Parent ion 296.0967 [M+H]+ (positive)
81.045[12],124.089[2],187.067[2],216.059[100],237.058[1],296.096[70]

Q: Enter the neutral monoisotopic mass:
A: 295.0888
Q: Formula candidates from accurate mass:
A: C16H19Cl2N (-0.1 ppm), C11H16ClF2N3O2 (-1.7 ppm), C14H15ClFN3O (+2.2 ppm), C10H17NO9 (-3.1 ppm); 37 CHNOPSFCl formulas within 10 ppm
Q: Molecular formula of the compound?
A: C14H15ClFN3O
Q: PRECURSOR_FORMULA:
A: C14H16ClFN3O+
Q: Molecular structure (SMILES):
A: Fc1ccc(C2CN(Cc3c[nH]cn3)CCO2)c(Cl)c1
Q: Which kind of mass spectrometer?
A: Bruker timsTOF Pro 2
Q: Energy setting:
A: 20 eV
Q: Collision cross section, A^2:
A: 164.8
